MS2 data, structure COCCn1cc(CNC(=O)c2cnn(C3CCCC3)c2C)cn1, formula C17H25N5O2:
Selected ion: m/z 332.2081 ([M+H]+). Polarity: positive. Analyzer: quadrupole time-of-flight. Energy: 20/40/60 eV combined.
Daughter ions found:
STRONG, above 30% of base peak: [109.0403 [C5H5N2O+]	127.0873 [C6H11N2O+]	139.0871 [C7H11N2O+]]
MEDIUM, 5-30%: [81.0455 [C4H5N2+]	95.0612 [C5H7N2+]	107.0610 [C6H7N2+]	177.1028 [C10H13N2O+]	206.1295 [C11H16N3O+]	332.2090 [C17H26N5O2+]]
WEAK, below 5%: [138.0666 [C6H8N3O+]]
Ion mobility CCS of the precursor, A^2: 193.7
